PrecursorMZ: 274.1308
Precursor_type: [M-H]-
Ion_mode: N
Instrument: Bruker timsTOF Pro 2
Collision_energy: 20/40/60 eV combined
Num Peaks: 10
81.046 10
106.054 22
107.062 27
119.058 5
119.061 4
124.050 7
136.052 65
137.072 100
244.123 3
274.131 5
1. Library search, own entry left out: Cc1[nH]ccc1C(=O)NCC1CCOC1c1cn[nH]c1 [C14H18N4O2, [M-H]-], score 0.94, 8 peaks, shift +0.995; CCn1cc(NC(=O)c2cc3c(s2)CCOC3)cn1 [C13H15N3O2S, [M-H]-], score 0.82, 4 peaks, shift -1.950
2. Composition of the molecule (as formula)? C13H17N5O2
3. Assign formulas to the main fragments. 137.072 C7H9N2O-; 136.052 C6H6N3O-; 107.062 C6H7N2-
4. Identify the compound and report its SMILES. c1[nH]ncc1C1OCCC1CNC(=O)c1cn[nH]c1C
